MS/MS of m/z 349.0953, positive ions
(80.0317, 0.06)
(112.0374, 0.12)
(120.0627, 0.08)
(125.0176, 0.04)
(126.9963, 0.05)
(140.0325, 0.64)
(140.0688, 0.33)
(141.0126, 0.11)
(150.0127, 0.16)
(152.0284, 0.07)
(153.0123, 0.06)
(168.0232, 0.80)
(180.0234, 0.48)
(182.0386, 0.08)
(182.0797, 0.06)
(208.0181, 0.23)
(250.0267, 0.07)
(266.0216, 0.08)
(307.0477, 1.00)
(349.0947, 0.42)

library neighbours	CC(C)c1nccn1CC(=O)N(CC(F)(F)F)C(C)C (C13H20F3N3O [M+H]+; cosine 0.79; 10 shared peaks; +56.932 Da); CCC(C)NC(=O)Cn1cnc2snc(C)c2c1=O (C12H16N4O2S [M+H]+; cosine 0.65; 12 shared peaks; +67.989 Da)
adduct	[M+H]+
candidate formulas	C10H23Cl2N4O3P (-1.3 ppm), C11H18F2O10 (+3.5 ppm), C13H15F3N4O2S (+3.6 ppm), C16H17F4O2P (-6.3 ppm), C17H17ClF4O (-6.8 ppm); 106 CHNOPSFCl formulas within 10 ppm
formula	C13H15F3N4O2S
neutral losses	C3H6 (propene) to 307.0477
groups	amide, pyrimidine, trifluoromethyl
smiles	Cc1nsc2ncn(CC(=O)N(CC(F)(F)F)C(C)C)c(=O)c12
instrument	Bruker timsTOF Pro 2
collision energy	40 eV
